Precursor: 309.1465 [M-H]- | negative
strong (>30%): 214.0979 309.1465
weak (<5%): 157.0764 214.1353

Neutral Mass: 310.1542
Candidate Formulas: C16H26N2S2 (+0.1 ppm), C12H23FN2O6 (-0.8 ppm), C16H18N6O (-1.4 ppm), C21H20F2 (+1.5 ppm), C8H20ClFN10 (-2.3 ppm); 15 CHNOPSFCl formulas within 5 ppm
Formula: C16H18N6O
Fragments: 214.0979 C12H12N3O-
Rdbe: 11
Groups: amide, benzene ring, pyrazole
Smiles: Cc1ccc(-c2cc(C(=O)N(C)Cc3n[nH]c(C)n3)[nH]n2)cc1
Instrument: Orbitrap ID-X
Collision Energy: NCE 20%
